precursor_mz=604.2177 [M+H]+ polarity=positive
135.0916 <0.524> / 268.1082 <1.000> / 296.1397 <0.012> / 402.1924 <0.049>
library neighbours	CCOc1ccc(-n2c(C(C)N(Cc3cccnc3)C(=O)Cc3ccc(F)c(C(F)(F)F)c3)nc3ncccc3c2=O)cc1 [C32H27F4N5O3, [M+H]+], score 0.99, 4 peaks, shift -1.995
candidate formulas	C21H33F4N7O7S (+1.0 ppm), C26H33N7O8S (-1.2 ppm), C32H28F3N5O4 (+1.8 ppm), C29H35ClFN5O4S (+3.6 ppm); 326 CHNOPSFCl formulas within 5 ppm
formula	C32H28F3N5O4
rdbe	20
groups	amide; benzene ring; pyridine; pyrimidine; trifluoromethyl
smiles	CCOc1ccc(-n2c(C(C)N(Cc3cccnc3)C(=O)Cc3ccc(OC(F)(F)F)cc3)nc3ncccc3c2=O)cc1
instrument	Orbitrap ID-X
collision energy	30% (normalized)
